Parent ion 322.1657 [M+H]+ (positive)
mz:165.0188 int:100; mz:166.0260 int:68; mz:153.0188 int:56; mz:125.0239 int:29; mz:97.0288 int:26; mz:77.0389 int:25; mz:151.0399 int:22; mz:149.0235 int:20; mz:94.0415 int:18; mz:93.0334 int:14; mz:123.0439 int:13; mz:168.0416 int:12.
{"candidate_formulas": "C17H23NO5 (+2.5 ppm), C12H23F4NO4 (+6.5 ppm), C16H24N3O2P (-6.8 ppm), C10H23F4N5S (-8.1 ppm); 24 CHNOPSFCl formulas within 10 ppm", "formula": "C17H23NO5", "precursor_ion": "C17H24NO5+", "groups": "ester, amide, methoxy, benzene ring", "smiles": "CNC(=O)COc1ccc(C(=O)OC2CCCCC2)cc1OC", "instrument": "Bruker timsTOF Pro 2", "collision_energy": "60 eV", "ccs": "187.5"}
